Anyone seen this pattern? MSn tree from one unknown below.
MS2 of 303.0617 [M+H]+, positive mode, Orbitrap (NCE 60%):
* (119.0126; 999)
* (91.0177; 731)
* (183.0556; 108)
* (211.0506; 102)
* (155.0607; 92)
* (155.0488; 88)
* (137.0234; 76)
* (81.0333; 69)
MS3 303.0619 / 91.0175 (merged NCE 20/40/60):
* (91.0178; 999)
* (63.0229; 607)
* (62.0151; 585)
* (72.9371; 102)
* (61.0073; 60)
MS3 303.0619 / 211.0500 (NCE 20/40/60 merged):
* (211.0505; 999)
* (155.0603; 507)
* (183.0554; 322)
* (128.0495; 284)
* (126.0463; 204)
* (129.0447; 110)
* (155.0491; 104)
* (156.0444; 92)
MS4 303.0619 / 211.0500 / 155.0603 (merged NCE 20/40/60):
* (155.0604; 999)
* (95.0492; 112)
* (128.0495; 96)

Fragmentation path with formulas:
C14H11N2O6+, minus C8H8N2O5 gives C6H3O+
C14H11N2O6+, minus C2H4O4 gives C12H7N2O2+, minus C2O2 gives C10H7N2+
Formula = C14H10N2O6
Smiles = O=C(O)c1cc(N=Nc2ccc(O)c(C(=O)O)c2)ccc1O
Name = Olsalazine
